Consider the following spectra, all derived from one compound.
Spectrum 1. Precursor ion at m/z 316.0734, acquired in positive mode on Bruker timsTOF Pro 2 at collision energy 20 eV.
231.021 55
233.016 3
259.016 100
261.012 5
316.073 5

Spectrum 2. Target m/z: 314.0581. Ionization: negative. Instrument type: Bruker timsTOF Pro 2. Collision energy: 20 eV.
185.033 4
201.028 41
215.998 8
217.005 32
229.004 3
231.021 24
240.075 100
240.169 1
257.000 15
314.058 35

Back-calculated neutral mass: 315.0661 from 316.0734 as [M+H]+; 315.0654 from 314.0581 as [M-H]-.
FORMULA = C13H12F3N3OS
FRAGMENTS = from the [M+H]+ precursor, 259.016 C10H6F3N2OS+; 231.021 C9H6F3N2S+
NAME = 2-{[3-cyano-6-methyl-4-(trifluoromethyl)pyridin-2-yl]sulfanyl}-N-cyclopropylacetamide
SMILES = Cc1cc(C(F)(F)F)c(C#N)c(SCC(=O)NC2CC2)n1
